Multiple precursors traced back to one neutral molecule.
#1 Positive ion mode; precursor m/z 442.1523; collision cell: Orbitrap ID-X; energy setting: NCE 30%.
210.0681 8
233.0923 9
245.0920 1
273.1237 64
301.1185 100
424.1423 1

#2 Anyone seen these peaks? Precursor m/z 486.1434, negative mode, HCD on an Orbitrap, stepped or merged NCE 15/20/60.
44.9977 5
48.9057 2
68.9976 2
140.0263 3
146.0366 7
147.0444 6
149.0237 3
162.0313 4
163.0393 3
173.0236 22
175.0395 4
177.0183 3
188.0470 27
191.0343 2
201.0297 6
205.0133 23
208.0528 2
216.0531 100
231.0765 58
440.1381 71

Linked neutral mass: 441.1450 from 442.1523 as [M+H]+; 441.1452 from 486.1434 as [M+HCOO]-
Which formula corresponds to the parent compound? C23H24ClN3O4. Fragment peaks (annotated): from the [M+H]+ precursor, 301.1185 C16H17N2O4+; 273.1237 C15H17N2O3+; 233.0923 C12H13N2O3+; 210.0681 C11H13ClNO+. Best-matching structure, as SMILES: COc1ccc(-c2ccc(=O)n(CCCC(=O)Nc3cccc(Cl)c3C)n2)cc1OC.
